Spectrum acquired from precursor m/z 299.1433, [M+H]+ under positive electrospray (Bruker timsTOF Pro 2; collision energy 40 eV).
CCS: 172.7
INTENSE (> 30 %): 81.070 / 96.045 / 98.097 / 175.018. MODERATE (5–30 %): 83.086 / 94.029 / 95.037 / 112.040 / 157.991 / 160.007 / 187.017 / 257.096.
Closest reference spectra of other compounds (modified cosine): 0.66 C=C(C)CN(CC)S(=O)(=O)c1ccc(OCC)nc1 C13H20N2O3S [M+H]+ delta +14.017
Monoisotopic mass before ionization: 298.1351
Which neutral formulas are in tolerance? C14H22N2O3S (+3.1 ppm), C10H21F2N4O2P (-3.3 ppm), C9H20F2N6OS (-9.1 ppm); 31 CHNOPSFCl formulas within 10 ppm
What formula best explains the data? C14H22N2O3S
Formula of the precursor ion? C14H23N2O3S+
Fragmentation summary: 257.096 C11H17N2O3S+, 187.017 C6H7N2O3S+, 160.007 C5H6NO3S+, 98.097 C6H12N+, 96.045 C5H6NO+, 95.037 C5H5NO+, 94.029 C5H4NO+, 81.070 C6H9+
Annotated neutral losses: C3H6 (propene) to 257.096
Which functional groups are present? sulfonamide, pyridine, pyrrolidine
Can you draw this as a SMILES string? CC(C)Oc1cncc(S(=O)(=O)N2CCCC2(C)C)c1
